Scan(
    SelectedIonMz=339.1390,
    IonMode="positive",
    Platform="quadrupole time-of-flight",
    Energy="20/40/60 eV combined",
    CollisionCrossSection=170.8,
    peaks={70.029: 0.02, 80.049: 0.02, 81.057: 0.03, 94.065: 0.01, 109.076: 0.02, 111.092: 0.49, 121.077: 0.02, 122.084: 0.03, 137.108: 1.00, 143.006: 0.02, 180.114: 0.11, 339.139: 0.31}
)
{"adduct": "[M+H]+", "neutral_mass": "338.1310", "precursor_ion": "C16H21ClFN4O+", "fragments": "180.114 C9H14N3O+, 122.084 C7H10N2+, 111.092 C6H11N2+", "formula": "C16H20ClFN4O", "rdbe": "8", "groups": "urea, benzene ring, pyrazole, aryl fluoride, aryl chloride", "smiles": "Cc1nn(C)c(C)c1C(C)NC(=O)NCc1ccc(F)c(Cl)c1", "name": "1-[(3-chloro-4-fluorophenyl)methyl]-3-[1-(1,3,5-trimethyl-1H-pyrazol-4-yl)ethyl]urea"}
